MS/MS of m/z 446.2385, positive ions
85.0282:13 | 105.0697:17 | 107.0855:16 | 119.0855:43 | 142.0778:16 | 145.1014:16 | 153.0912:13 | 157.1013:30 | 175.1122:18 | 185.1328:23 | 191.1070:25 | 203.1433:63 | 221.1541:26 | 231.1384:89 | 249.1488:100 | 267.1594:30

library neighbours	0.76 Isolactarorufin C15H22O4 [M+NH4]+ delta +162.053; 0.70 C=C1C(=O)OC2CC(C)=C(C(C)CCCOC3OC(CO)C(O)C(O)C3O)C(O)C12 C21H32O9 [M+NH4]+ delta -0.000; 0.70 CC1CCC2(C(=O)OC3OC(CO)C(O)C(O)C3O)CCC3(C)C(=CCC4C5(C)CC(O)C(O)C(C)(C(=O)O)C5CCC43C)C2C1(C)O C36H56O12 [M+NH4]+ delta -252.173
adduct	[M+NH4]+
formula	C21H32O9
class	Terpene glycosides
smiles	C=CC1(C)CC(O)C2C(C)C(=O)OC2C1C(C)=COC1OC(CO)C(O)C(O)C1O
instrument	Orbitrap ID-X
collision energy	merged NCE 15/20/60
